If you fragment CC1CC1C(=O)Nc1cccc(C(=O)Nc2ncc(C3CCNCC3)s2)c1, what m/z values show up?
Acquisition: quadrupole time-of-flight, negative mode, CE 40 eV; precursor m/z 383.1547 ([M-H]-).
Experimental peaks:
#1 160.0519/11
#2 199.0874/4 <C12H11N2O->
#3 242.0928/100
#4 301.1126/7 <C15H17N4OS->
#5 383.1539/37 <C20H23N4O2S->
CCS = 218.0
